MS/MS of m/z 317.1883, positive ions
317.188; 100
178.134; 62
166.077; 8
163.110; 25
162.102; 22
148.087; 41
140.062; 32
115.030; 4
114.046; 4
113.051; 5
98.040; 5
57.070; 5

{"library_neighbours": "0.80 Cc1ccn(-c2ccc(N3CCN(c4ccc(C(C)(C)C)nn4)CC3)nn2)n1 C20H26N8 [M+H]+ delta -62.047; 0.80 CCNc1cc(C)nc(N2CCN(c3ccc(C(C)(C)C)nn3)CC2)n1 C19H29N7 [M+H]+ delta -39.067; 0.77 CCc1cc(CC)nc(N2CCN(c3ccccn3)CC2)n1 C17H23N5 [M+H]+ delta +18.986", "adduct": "[M+H]+", "formula": "C16H21FN6", "fragments": "178.134 C10H16N3+; 166.077 C8H9FN3+; 162.102 C9H12N3+; 148.087 C8H10N3+; 140.062 C6H7FN3+; 114.046 C4H5FN3+; 57.070 C4H9+", "groups": "piperazine; pyrimidine; aryl fluoride", "smiles": "CC(C)(C)c1ccc(N2CCN(c3ncc(F)cn3)CC2)nn1", "instrument": "Orbitrap ID-X, MSn scans merged into one pseudo-MS2", "collision_energy": "stepped or merged NCE 20/40/60"}
